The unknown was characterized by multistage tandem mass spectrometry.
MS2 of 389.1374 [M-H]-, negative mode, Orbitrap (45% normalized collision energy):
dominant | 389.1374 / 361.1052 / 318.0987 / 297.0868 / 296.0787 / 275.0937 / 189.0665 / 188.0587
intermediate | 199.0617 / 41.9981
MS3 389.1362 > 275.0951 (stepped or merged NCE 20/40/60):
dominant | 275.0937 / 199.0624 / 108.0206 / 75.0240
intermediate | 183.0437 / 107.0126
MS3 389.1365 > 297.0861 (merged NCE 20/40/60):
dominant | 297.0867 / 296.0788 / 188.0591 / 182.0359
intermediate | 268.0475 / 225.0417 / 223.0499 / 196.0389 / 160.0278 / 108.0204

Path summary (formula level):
C20H17N6O3- -(C6H6N)-> C14H11N5O3-
1. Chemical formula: C20H18N6O3
2. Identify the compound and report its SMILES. CCn1c(=O)[nH]c2cc(C(=O)Nc3cnn(Cc4cccnc4)c3)ccc2c1=O
